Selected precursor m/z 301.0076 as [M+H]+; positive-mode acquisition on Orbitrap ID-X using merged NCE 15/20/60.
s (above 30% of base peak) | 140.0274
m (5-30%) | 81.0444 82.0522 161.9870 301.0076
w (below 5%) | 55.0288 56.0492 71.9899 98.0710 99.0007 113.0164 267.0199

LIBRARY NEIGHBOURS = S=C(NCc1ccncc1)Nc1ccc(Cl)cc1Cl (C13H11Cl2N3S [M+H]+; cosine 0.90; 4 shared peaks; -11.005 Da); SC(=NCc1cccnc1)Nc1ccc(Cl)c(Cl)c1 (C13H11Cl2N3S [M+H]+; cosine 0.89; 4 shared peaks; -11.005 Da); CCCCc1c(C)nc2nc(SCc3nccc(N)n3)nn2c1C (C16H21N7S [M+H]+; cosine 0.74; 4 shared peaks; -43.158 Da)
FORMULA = C11H10Cl2N4S
PRECURSOR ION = C11H11Cl2N4S+
SMILES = Cc1cc2n(n1)SC(Nc1cc(Cl)ccc1Cl)N2
